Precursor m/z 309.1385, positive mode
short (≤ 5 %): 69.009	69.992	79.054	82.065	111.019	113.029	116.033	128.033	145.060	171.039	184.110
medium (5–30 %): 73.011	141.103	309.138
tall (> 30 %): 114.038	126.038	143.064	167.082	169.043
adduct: [M+H]+
formula: C14H20N4O2S
rdbe: 7
name: 1-(5-tert-butyl-1,2-oxazol-3-yl)-3-[2-(5-methyl-1,3-thiazol-2-yl)ethyl]urea
smiles: c1(C)cnc(CCNC(=O)Nc2cc(C(C)(C)C)on2)s1
instrument: Bruker timsTOF Pro 2
collision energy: stepped 20/40/60 eV
ccs: 179.4
